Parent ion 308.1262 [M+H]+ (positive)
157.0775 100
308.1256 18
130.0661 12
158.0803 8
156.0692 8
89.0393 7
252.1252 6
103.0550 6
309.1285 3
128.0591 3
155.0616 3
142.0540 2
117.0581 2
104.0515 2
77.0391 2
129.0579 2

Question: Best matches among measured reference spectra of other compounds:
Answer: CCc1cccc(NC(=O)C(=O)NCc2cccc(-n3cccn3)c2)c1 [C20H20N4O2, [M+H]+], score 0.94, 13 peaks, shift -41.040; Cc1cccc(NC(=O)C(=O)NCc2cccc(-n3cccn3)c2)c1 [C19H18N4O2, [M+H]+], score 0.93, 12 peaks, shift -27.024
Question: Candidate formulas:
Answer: C8H19F2N3O7 (-0.6 ppm), C15H13N7O (+2.5 ppm), C20H15F2N (+5.4 ppm), C10H13F4N7 (+6.7 ppm), C10H21F3NO4P (+9.4 ppm); 40 CHNOPSFCl formulas within 10 ppm
Question: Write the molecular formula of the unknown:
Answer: C15H13N7O
Question: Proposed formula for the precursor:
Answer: C15H14N7O+
Question: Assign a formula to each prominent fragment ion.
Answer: 157.0775 C10H9N2+, 156.0692 C10H8N2+, 89.0393 C7H5+
Question: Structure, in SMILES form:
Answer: Cn1ncc2c(=O)n(Cc3cccc(-n4cccn4)c3)nnc21
Question: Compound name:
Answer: 7-methyl-3-{[3-(1H-pyrazol-1-yl)phenyl]methyl}-3H,4H,7H-pyrazolo[3,4-d][1,2,3]triazin-4-one
Question: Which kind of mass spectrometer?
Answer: Bruker timsTOF Pro 2
Question: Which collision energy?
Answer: stepped 20/40/60 eV
Question: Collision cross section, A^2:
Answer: 170.9
